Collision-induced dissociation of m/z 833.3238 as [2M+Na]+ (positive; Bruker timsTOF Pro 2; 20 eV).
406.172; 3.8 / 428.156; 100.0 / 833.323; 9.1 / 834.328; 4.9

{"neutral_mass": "405.1664", "formula": "C21H22F3N3O2"}
